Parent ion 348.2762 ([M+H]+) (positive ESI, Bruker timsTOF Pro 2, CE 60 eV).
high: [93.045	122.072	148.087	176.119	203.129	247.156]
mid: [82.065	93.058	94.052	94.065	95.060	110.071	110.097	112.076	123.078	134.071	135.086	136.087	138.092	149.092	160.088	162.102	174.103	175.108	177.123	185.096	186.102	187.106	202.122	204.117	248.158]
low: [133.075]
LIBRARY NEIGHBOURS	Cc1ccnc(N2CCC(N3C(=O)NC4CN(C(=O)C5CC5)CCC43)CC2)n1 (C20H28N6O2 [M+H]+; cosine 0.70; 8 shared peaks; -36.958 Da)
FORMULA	C19H33N5O
FRAGMENTS	247.156 C13H19N4O+; 203.129 C11H15N4+; 186.102 C11H12N3+; 176.119 C10H14N3+; 148.087 C8H10N3+; 122.072 C6H8N3+; 112.076 C6H10NO+; 93.045 C5H5N2+
SMILES	Cc1nccc(N2CCC(C(=O)NCCN(C(C)C)C(C)C)CC2)n1
